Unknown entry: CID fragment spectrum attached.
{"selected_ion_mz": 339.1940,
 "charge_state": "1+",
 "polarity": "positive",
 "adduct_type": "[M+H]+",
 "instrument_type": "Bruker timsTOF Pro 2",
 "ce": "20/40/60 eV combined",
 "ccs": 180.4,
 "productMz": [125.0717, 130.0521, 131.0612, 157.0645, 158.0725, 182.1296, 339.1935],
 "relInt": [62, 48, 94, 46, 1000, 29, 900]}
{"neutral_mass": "338.1855", "formula": "C18H22N6O", "groups": "tertiary amine; aniline nitrogen; pyridine; morpholine; pyrazole", "smiles": "CN1CCOC(CNc2ccnc3ccncc23)C1c1ccnn1C", "name": "N-{[(2S,3S)-4-methyl-3-(1-methyl-1H-pyrazol-5-yl)morpholin-2-yl]methyl}-1,6-naphthyridin-4-amine"}
